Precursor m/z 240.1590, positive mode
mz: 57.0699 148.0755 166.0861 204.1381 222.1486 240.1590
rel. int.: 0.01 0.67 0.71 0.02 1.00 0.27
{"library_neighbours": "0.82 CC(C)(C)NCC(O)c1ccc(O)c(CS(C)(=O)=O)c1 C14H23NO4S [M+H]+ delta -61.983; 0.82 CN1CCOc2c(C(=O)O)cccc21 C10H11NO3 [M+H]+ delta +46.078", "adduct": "[M+H]+", "formula": "C13H21NO3", "precursor_ion": "C13H22NO3+", "rdbe": "4", "class": "Benzene and substituted derivatives / Benzyl alcohols", "name": "Salbutamol", "smiles": "CC(C)(C)NCC(O)c1ccc(O)c(CO)c1", "instrument": "Orbitrap ID-X", "collision_energy": "15% (normalized)"}
